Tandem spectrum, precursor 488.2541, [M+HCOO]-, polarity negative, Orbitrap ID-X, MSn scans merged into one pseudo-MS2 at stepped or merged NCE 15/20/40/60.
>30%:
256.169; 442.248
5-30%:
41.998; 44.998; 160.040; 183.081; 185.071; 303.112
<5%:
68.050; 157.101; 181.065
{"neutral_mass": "443.2573", "candidate_formulas": "C15H38ClN9O2S (+0.3 ppm), C20H43ClFN3S2 (-2.7 ppm), C28H33N3O2 (-3.1 ppm), C20H34FN5O5 (+3.4 ppm); 41 CHNOPSFCl formulas within 5 ppm", "formula": "C28H33N3O2", "smiles": "CCCCN1C(=O)c2ccccc2C(C(=O)NCCc2c[nH]c3ccccc23)C12CCCC2", "name": "EiM08-30567"}
